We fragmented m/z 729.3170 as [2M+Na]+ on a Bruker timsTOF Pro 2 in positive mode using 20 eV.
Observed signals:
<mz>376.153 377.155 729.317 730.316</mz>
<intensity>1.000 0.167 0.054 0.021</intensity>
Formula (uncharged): C21H23NO4. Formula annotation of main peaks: 376.153 C21H23NNaO4+.
